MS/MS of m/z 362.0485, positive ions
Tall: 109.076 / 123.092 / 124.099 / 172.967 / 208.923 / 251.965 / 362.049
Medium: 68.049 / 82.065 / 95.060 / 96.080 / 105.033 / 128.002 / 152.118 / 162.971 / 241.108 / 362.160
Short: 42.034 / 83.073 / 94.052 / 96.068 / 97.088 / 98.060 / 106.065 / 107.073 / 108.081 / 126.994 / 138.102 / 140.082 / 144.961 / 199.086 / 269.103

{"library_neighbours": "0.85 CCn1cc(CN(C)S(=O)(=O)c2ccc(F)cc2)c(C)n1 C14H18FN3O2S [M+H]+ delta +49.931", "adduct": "[M+H]+", "neutral_mass": "361.0419", "formula": "C14H17Cl2N3O2S", "groups": "sulfonamide; benzene ring; pyrazole; aryl chloride", "smiles": "CN(Cc1cnn(CC)c1C)S(=O)(=O)c1cc(Cl)ccc1Cl", "instrument": "Orbitrap ID-X", "collision_energy": "stepped or merged NCE 20/30/45/60"}
